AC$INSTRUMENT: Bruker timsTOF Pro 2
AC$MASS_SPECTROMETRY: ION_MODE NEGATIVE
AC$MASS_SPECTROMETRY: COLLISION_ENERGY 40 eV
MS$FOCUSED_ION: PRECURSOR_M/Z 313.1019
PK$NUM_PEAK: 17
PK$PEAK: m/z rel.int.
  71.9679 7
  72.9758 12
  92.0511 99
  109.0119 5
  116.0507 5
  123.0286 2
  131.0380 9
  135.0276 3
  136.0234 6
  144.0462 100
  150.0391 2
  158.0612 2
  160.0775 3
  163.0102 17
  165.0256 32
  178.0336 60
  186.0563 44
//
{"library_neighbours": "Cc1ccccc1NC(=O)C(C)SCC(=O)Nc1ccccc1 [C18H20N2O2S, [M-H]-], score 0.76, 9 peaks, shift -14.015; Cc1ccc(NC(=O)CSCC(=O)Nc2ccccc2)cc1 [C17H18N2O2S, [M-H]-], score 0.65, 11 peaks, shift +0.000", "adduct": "[M-H]-", "formula": "C17H18N2O2S", "precursor_ion": "C17H17N2O2S-", "fragments": "178.0336 C9H8NOS-, 165.0256 C8H7NOS-, 163.0102 C8H5NOS-, 92.0511 C6H6N-, 72.9758 C2HOS-", "smiles": "CC(SCC(=O)Nc1ccccc1)C(=O)Nc1ccccc1"}
